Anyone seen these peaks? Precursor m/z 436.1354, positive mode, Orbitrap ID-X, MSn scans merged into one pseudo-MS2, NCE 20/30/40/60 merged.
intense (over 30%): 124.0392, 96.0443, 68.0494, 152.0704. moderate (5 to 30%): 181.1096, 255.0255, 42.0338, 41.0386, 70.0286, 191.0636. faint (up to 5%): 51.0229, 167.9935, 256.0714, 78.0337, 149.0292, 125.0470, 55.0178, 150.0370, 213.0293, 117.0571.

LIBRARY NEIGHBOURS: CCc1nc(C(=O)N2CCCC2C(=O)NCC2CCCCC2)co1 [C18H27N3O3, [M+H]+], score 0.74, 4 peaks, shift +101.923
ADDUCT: [M+H]+
FORMULA: C20H25N3O4S2
RDBE: 10
SMILES: CCOc1ccc(OCC)c(NS(=O)(=O)c2c(C)sc(C)c2-c2cc(C)[nH]n2)c1
